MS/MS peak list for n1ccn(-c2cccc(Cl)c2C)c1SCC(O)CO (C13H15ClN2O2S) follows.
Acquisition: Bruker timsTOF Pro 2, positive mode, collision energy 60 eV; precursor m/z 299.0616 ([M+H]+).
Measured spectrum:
mz,intensity,formula
71.991,49,
89.039,10,C7H5+
99.001,36,C3H3N2S+
117.058,15,
125.016,24,C7H6Cl+
130.066,100,
131.073,67,
151.019,12,
152.026,13,
156.069,52,
157.076,27,C10H9N2+
163.045,10,
164.027,16,
187.034,9,
188.041,25,C10H8N2S+
189.048,16,C10H9N2S+
191.038,16,C10H8ClN2+
208.994,9,C9H6ClN2S+
225.026,9,C10H10ClN2S+
Ion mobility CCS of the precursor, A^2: 164.4
